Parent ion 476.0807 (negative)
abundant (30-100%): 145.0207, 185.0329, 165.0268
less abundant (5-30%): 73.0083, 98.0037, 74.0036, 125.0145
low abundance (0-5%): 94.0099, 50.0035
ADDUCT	[M+HCOO]-
FORMULA	C17H11F6N5O2
SMILES	O=C(NCc1ccc(OC(F)(F)F)cc1)c1nnn(-c2ccc(C(F)(F)F)cc2)n1
INSTRUMENT	Orbitrap ID-X, MSn scans merged into one pseudo-MS2
COLLISION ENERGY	merged NCE 15/20/40/60
